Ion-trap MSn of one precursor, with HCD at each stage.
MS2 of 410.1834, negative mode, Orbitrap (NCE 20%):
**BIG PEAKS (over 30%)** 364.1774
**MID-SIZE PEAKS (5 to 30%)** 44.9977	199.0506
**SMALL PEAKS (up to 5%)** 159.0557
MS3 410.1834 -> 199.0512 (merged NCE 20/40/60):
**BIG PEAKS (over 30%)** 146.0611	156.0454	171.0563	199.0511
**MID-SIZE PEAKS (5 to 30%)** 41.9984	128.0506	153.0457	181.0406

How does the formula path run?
C21H24N5O4- -(C10H17N3O2)-> C11H7N2O2-
ADDUCT	[M+HCOO]-
FORMULA	C20H23N5O2
SMILES	Cc1cc(C2CCCN(C(=O)Cn3cc(C(N)=O)c4ccccc43)C2)n[nH]1
